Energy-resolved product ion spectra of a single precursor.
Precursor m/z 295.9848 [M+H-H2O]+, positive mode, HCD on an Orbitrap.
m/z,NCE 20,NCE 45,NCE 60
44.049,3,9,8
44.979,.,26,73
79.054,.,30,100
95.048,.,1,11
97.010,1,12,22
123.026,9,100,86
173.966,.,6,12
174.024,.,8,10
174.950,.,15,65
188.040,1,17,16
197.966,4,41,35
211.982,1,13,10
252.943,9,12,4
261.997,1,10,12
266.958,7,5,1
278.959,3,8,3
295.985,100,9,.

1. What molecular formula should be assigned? C11H12BrN3OS
2. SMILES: n1cc(Br)cnc1NCC(C)(O)c1cccs1
